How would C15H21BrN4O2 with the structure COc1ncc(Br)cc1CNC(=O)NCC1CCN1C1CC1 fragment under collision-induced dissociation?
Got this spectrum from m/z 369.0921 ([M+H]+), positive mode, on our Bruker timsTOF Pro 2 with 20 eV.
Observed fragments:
70.066		5 C4H8N+
110.098		7 C7H12N+
127.123		4 C7H15N2+
153.103		5 C8H13N2O+
199.971		41 C7H7BrNO+
216.998		12 C7H10BrN2O+
300.035		100 C11H15BrN3O2+
369.093		56 C15H22BrN4O2+
